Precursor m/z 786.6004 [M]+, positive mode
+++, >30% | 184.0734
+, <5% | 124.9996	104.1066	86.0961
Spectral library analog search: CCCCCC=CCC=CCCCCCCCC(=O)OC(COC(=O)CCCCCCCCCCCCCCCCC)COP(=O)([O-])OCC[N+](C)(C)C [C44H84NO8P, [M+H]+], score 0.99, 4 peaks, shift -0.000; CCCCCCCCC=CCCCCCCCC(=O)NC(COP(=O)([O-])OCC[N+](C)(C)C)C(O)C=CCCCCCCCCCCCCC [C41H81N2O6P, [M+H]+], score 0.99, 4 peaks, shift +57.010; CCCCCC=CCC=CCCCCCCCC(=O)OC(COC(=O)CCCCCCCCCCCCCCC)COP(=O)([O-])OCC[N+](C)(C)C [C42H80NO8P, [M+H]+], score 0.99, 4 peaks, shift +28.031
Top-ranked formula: C44H85NO8P+
Note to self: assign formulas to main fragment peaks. 184.0734 C5H15NO4P+, 86.0961 C5H12N+
Which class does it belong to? Lipids and lipid-like molecules > Glycerophospholipids
Can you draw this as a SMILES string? CCCCCCCCC=CCCCCCCCC(=O)OCC(COP(=O)(O)OCC[N+](C)(C)C)OC(=O)CCCCCCCC=CCCCCCCCC
Instrument: Orbitrap ID-X
Collision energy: NCE 30
